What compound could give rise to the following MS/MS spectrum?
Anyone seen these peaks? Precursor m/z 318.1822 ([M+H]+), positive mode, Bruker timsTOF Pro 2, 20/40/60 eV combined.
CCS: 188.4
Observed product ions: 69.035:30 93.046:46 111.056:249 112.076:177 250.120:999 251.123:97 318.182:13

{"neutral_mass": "317.1739", "precursor_ion": "C17H24N3O3+", "fragments": "250.120 C12H16N3O3+, 112.076 C6H10NO+, 111.056 C5H7N2O+, 93.046 C5H5N2+, 69.035 C4H5O+", "formula": "C17H23N3O3", "rdbe": "8", "groups": "amide; lactam; pyridine", "smiles": "CC1CC(=O)NC(C(=O)Nc2ccc(OC3CCCC3)nc2)C1", "name": "(2S,4S)-N-[6-(cyclopentyloxy)pyridin-3-yl]-4-methyl-6-oxopiperidine-2-carboxamide"}
